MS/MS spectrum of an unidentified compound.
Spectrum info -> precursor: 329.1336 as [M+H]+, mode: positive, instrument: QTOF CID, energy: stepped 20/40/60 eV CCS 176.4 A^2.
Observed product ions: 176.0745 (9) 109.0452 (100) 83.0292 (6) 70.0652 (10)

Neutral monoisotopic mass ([M+H]+): 329.1336 - 1.0073 = 328.1263 Da
10 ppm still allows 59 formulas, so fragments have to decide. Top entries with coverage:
C15H19ClF2N4 -0.9 ppm, 100%
C13H15F3N6O +1.2 ppm, 100%
C15H21FN2O3S +1.9 ppm, 100%
C10H16F4N6O2 -2.3 ppm, 100%
C16H14F2N6 +4.6 ppm, 100%
No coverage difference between C15H21FN2O3S and C16H14F2N6 was observed; formula = C15H21FN2O3S (+1.9 ppm, RDBE 6).
Can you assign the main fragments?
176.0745 C7H14NO2S+, loss of C8H8FNO
109.0452 C7H6F+, loss of C8H16N2O3S; fluorobenzyl
70.0652 C4H8N+, loss of C11H14FNO3S; pyrrolinium (proline/pyrrolidine immonium)
Rough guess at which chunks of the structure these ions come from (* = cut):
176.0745 *C1CCCN1S(=O)(=O)CCC
109.0452 *Cc1ccc(F)cc1
70.0652 *C1CCCN1*
The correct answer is N-[(4-fluorophenyl)methyl]-1-(propane-1-sulfonyl)pyrrolidine-2-carboxamide, C15H21FN2O3S, SMILES CCCS(=O)(=O)N1CCCC1C(=O)NCc1ccc(F)cc1.
